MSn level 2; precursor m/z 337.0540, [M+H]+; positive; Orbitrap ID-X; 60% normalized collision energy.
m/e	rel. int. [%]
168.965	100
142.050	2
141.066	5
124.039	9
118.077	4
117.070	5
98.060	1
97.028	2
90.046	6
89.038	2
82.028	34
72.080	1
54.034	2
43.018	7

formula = C15H17BrN2O2
smiles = c1(C)onc(C)c1C(=O)NC(C)(C)c1ccccc1Br
